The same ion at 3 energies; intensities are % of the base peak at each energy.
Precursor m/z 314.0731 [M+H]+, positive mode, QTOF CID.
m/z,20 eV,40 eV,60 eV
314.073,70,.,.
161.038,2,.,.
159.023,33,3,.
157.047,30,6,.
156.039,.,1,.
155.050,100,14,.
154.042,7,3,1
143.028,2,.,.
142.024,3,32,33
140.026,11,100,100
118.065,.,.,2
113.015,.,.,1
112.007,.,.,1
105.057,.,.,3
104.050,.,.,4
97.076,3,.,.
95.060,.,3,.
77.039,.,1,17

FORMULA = C13H16ClN3O2S
SMILES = CCN(c1ccccc1Cl)S(=O)(=O)c1cn(C)c(C)n1
